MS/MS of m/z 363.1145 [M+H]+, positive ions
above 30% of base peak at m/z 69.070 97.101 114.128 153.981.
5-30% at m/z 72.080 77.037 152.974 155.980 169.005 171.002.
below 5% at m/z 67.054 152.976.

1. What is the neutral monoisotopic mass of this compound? 362.1067
2. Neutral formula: C15H23ClN2O4S
3. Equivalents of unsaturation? 5
4. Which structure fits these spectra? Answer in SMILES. C(=O)(OC)c1cc(Cl)cc(S(=O)(=O)NC(C)(CN)CC(C)C)c1
5. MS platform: Bruker timsTOF Pro 2
6. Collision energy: 60 eV
7. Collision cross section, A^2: 189.8
